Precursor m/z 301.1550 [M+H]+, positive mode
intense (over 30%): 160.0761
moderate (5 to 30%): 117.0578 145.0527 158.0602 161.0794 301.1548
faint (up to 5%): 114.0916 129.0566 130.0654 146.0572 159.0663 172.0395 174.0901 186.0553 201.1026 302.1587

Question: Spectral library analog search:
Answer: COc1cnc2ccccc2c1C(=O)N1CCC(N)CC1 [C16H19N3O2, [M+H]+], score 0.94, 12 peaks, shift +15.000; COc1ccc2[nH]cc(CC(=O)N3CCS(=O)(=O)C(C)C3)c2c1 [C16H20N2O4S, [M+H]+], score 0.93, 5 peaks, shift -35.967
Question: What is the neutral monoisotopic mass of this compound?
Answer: 300.1474
Question: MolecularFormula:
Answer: C17H20N2O3
Question: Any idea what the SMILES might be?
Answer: COc1cnc2ccccc2c1C(=O)N1CCOCCC1C
Question: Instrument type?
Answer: Bruker timsTOF Pro 2
Question: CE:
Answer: 40 eV
Question: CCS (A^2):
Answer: 168.0
